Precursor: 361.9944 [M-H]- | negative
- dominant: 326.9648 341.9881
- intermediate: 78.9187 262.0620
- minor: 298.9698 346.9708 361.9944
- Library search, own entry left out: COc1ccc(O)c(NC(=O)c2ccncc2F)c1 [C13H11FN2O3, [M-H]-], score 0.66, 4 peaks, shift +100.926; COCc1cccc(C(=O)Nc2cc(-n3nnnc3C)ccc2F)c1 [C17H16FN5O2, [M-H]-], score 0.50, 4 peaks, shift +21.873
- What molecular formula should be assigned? C15H11BrFN3O2
- Equivalents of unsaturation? 11
- Give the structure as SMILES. COc1cc2c(Nc3ccc(Br)cc3F)ncnc2cc1O
- Which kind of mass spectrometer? Orbitrap ID-X
- Collision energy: NCE 30
